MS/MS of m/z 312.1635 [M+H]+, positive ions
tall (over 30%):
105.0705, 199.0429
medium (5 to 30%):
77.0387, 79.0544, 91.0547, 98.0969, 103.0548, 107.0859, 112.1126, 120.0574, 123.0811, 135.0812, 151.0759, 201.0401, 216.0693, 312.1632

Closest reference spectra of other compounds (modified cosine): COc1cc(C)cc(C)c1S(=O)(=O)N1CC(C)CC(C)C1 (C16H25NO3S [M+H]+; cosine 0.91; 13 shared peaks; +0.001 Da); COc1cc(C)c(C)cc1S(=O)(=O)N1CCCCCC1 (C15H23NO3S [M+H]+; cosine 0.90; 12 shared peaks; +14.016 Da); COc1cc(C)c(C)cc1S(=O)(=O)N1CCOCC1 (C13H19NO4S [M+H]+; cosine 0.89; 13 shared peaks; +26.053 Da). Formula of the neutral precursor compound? C16H25NO3S. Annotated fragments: 199.0429 C9H11O3S+, 112.1126 C7H14N+, 105.0705 C8H9+, 91.0547 C7H7+, 79.0544 C6H7+. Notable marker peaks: 77.0387 = phenyl. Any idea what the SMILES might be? c1c(C)c(C)cc(S(=O)(=O)N2C(C)CCCC2C)c1OC. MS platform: Bruker timsTOF Pro 2. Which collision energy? 20/40/60 eV combined. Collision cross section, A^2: 168.8.
